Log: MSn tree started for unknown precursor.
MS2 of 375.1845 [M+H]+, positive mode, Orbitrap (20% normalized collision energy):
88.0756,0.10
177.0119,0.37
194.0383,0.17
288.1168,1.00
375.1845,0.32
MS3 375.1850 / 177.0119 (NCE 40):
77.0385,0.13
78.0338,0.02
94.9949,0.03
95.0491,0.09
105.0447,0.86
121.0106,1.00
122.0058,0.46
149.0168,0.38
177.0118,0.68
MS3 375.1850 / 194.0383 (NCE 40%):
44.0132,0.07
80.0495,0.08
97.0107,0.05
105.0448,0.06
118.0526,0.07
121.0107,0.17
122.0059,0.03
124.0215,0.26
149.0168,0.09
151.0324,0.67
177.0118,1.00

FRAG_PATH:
C19H27N4O2S+, minus C11H22N2O gives C8H5N2OS+
C19H27N4O2S+, minus C11H19NO gives C8H8N3OS+
What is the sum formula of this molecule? C19H26N4O2S
Identify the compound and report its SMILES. CC(NC(=O)c1ccc(-c2ccn[nH]2)s1)C1(N2CCOCC2)CCCC1
